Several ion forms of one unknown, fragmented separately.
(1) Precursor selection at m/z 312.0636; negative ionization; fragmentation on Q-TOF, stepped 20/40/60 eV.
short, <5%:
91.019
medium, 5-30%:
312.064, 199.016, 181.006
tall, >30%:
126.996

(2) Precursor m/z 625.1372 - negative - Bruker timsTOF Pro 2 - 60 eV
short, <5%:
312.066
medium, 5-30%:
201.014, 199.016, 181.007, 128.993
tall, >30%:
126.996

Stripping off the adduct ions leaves 313.0709 from 312.0636 as [M-H]-, 313.0722 from 625.1372 as [2M-H]-.
Question: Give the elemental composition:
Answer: C14H16ClNO5
Question: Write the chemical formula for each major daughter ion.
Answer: from the [M-H]- precursor, 181.006 C9H6ClO2-, 126.996 C6H4ClO-, 91.019 C6H3O-
Question: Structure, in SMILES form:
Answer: CC(Oc1ccccc1Cl)C(=O)N1CCOCC1C(=O)O
Question: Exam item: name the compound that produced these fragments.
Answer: 4-[2-(2-chlorophenoxy)propanoyl]morpholine-3-carboxylic acid
